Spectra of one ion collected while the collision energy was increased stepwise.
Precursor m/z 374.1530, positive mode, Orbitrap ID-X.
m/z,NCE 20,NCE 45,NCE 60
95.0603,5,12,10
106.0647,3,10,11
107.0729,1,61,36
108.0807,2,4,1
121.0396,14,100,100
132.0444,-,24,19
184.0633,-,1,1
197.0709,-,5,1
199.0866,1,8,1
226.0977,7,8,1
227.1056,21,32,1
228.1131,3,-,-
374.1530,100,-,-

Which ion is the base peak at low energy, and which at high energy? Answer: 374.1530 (C19H24N3O3S+) and 121.0396 (C6H5N2O+), respectively.
Question: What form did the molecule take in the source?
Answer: [M+H]+
Question: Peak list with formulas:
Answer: 132.0444 C8H6NO+; 121.0396 C6H5N2O+; 107.0729 C7H9N+; 106.0647 C7H8N+; 95.0603 C5H7N2+
Question: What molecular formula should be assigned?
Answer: C19H23N3O3S
Question: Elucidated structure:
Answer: O=C(Nc1cccnc1)Nc1cccc(CS(=O)(=O)C2CCCCC2)c1
